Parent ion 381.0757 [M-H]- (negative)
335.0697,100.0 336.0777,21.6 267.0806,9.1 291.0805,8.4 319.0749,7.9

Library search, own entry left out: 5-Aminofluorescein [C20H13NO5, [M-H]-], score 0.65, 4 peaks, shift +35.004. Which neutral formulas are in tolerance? C18H15N4O4P (-0.3 ppm), C24H14O5 (-3.0 ppm), C14H23ClF4OS2 (+3.9 ppm), C9H15F5N6O3S (-4.4 ppm); 95 CHNOPSFCl formulas within 5 ppm. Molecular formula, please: C24H14O5. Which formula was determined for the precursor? C24H13O5-. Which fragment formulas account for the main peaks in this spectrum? 336.0777 C23H12O3-; 335.0697 C23H11O3-; 291.0805 C22H11O-. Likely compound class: 1-benzopyrans. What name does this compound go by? Resorcinolnaphthalein. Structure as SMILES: O=C1OC2(c3ccc(O)cc3Oc3cc(O)ccc32)c2cccc3cccc1c23. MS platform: Orbitrap ID-X. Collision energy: 60% (normalized).
